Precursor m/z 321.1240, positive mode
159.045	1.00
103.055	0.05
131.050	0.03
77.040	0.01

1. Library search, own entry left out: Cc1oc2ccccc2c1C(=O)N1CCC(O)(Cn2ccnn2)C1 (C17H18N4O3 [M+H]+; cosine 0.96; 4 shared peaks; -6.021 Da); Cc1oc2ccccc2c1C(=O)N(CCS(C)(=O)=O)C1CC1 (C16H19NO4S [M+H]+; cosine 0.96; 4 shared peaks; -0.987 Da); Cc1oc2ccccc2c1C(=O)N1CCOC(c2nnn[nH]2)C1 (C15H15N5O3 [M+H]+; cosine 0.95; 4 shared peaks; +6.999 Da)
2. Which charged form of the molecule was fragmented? [M+H]+
3. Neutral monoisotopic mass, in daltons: 320.1161
4. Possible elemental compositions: C19H16N2O3 (+2.0 ppm), C8H19ClF2N6O3 (-2.5 ppm), C13H17N6O2P (+5.2 ppm), C8H22ClFN6O2S (-9.5 ppm); 57 CHNOPSFCl formulas within 10 ppm
5. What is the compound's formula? C19H16N2O3
6. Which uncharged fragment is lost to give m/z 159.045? C9H10N2O
7. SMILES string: Cc1oc2ccccc2c1C(=O)N1c2ccccc2CC1C(N)=O
8. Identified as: (2S)-1-(2-methyl-1-benzofuran-3-carbonyl)-2,3-dihydro-1H-indole-2-carboxamide
9. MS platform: Bruker timsTOF Pro 2
10. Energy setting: 40 eV
11. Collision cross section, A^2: 171.0
